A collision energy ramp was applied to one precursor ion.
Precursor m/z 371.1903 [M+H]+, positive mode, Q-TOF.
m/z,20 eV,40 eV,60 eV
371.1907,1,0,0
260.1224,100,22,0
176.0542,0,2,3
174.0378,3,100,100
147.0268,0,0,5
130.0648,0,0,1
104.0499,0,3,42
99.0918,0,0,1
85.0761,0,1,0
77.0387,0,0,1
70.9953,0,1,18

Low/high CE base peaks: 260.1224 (C14H18N3S+) / 174.0378 (C10H8NS+).
FORMULA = C20H26N4OS
SMILES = O=C(NC1CCCC1)N1CCN(Cc2csc(-c3ccccc3)n2)CC1
NAME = N-cyclopentyl-4-[(2-phenyl-1,3-thiazol-4-yl)methyl]piperazine-1-carboxamide
